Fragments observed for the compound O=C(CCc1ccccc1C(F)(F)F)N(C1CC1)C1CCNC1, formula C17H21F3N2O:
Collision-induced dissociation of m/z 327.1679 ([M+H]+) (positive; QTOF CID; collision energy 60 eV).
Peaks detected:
HIGH (over 30%) at m/z 133.046	153.052.
MID (5 to 30%) at m/z 159.042 [C8H6F3+].
LOW (up to 5%) at m/z 109.046	110.097 [C7H12N+]	173.058 [C9H8F3+].
CCS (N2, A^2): 173.3
